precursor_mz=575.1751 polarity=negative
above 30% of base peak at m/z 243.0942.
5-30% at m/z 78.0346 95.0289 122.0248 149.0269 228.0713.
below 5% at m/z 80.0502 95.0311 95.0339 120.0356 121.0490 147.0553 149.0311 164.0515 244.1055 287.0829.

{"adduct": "[2M-H]-", "formula": "C15H13FN2O3", "fragments": "243.0942 C14H12FN2O-; 122.0248 C6H4NO2-; 95.0289 C6H4F-; 78.0346 C5H4N-", "smiles": "CC(NC(=O)c1ccnc(C(=O)O)c1)c1ccc(F)cc1", "instrument": "Bruker timsTOF Pro 2", "collision_energy": "60 eV", "ccs": "230.3"}
